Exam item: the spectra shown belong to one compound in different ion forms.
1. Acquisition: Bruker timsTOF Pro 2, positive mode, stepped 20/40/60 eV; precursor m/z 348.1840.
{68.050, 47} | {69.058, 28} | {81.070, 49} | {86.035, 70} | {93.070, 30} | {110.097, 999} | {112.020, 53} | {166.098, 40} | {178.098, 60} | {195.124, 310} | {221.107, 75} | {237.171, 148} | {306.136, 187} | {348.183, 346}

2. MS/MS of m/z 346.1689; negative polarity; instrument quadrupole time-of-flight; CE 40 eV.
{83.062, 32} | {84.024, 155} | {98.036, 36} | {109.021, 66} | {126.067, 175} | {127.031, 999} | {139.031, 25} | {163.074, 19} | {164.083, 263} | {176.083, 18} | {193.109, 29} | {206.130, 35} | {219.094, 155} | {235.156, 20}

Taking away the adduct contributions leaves 347.1767 from 348.1840 as [M+H]+, 347.1762 from 346.1689 as [M-H]-.
Formula: C17H22FN5O2
Fragments: from the [M+H]+ precursor, 306.136 C14H17FN5O2+; 237.171 C12H21N4O+; 195.124 C9H15N4O+; 110.097 C7H12N+; 86.035 C2H4N3O+
Smiles: CC(C)n1c(C2C(C3CC3)CCN2C(=O)c2cc(F)c[nH]2)n[nH]c1=O
